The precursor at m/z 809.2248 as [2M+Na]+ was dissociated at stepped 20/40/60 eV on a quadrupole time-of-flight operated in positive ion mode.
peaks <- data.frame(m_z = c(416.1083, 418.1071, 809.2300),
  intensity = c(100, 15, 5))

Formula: C18H23N3O3S2
